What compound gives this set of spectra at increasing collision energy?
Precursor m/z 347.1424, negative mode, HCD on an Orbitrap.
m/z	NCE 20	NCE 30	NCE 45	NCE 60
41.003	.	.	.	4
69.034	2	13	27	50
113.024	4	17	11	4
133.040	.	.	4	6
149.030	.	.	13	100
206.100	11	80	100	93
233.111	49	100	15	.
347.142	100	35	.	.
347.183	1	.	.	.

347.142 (C18H23N2O3S-) dominates at low energy and 149.030 (C8H7NS-) at high energy.
ADDUCT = [M-H]-
FORMULA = C18H24N2O3S
SMILES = CC(C)(C)C1CCc2c(sc(NC(=O)CCCC(=O)O)c2C#N)C1
